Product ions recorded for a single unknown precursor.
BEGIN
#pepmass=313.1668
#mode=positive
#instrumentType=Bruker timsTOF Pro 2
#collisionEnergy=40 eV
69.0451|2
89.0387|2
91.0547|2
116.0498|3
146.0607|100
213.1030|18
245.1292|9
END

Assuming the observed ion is [M+H]+, M is 313.1668 - 1.0073 = 312.1595 Da.
Mass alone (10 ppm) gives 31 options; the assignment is C17H20N4O2, error +2.9 ppm, RDBE 10.
Interpreting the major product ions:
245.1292 C14H17N2O2+, loss of C3H4N2
213.1030 C13H13N2O+, loss of C4H8N2O
146.0607 C9H8NO+, loss of C8H13N3O
Formula C17H20N4O2 - structure COc1cc(CN2CC(OC)CC2c2ncc[nH]2)ccc1C#N.
